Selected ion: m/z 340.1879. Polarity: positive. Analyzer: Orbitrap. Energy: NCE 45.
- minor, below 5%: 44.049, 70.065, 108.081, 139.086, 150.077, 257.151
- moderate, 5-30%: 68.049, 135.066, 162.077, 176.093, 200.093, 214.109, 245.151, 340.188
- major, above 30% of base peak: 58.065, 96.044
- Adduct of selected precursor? [M+H]+
- What's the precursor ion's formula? C17H22N7O+
- Label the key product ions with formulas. 176.093 C8H10N5+; 96.044 C5H6NO+; 58.065 C3H8N+
- What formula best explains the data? C17H21N7O
- Which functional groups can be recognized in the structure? tertiary amine; aniline nitrogen; pyrrolidine; imidazole; pyrimidine
- Can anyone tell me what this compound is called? 9-methyl-6-{5-[(3-methyl-1,2-oxazol-5-yl)methyl]-octahydropyrrolo[3,4-c]pyrrol-2-yl}-9H-purine
- Output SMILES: Cc1cc(CN2CC3CN(c4ncnc5c4ncn5C)CC3C2)on1
